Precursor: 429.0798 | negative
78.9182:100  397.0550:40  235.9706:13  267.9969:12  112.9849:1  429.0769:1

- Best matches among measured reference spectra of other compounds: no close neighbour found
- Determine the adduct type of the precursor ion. [M-H]-
- Determine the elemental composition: C21H23BrN2O3
- Fragment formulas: 397.0550 C20H18BrN2O2-, 267.9969 C11H11BrNO2-, 235.9706 C10H7BrNO-, 78.9182 Br-
- 2D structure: COC(=O)N1CCc2ccc(Br)cc2C1C(=O)Nc1c(C)cc(C)cc1C
- Instrument: Orbitrap ID-X
- Energy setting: NCE 15/20/60 merged
